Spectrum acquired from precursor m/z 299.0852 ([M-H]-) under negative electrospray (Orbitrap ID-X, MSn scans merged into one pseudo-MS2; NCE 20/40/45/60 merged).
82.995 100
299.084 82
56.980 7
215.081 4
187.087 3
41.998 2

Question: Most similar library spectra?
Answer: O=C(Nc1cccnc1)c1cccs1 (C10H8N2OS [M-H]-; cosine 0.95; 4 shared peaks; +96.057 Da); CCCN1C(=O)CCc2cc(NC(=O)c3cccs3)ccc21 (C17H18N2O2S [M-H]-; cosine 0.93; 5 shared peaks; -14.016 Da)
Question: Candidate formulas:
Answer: C11H17ClN6S (+0.3 ppm), C9H13FN8OS (+2.6 ppm), C16H16N2O2S (-2.6 ppm), C7H18FN6O2PS (-2.9 ppm), C10H21ClN2O4S (+4.7 ppm); 25 CHNOPSFCl formulas within 5 ppm
Question: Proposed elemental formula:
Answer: C16H16N2O2S
Question: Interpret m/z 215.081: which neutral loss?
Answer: C4H4S
Question: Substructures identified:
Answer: amide; lactam; benzene ring; thiophene
Question: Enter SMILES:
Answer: Cc1cc(NC(=O)c2ccsc2)ccc1N1CCCC1=O
